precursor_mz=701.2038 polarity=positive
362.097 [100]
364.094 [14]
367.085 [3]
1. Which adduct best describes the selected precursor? [2M+Na]+
2. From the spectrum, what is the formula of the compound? C15H21N3O2S2
3. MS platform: Bruker timsTOF Pro 2
4. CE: 20 eV
5. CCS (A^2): 241.1
